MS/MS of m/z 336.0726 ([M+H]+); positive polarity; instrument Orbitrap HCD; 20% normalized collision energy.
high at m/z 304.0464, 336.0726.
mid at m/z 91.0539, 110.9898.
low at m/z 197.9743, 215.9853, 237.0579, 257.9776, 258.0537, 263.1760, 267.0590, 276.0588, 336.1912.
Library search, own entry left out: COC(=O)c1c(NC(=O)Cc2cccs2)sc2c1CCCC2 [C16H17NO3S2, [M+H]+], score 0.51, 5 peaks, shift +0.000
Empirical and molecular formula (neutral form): C16H17NO3S2
What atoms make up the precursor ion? C16H18NO3S2+
Can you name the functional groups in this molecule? ester, amide, methoxy, thiophene
Structure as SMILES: s1c2c(c(C(=O)OC)c1NC(=O)c1cccs1)CCC(C)C2
